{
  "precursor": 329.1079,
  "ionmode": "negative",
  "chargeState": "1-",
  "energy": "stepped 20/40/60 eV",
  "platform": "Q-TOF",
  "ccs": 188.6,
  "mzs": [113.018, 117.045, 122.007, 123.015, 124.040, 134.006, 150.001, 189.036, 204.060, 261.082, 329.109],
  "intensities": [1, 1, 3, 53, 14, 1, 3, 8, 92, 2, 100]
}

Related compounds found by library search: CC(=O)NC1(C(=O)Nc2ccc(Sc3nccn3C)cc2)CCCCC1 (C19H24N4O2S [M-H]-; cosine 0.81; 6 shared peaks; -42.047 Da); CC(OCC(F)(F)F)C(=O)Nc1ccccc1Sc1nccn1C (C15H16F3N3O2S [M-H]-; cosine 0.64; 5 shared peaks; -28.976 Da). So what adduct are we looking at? [M-H]-. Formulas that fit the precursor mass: C16H18N4O2S (+0.4 ppm), C11H21F3N4S2 (-2.4 ppm), C23H19Cl (-7.1 ppm); 63 CHNOPSFCl formulas within 10 ppm. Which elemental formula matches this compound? C16H18N4O2S. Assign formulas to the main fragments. 204.060 C10H10N3S-; 124.040 C6H6NO2-; 123.015 C6H5NS-. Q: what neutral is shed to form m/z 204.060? C6H7NO2. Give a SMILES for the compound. Cn1ccnc1Sc1ccc(NC(=O)CNC(=O)C2CC2)cc1.
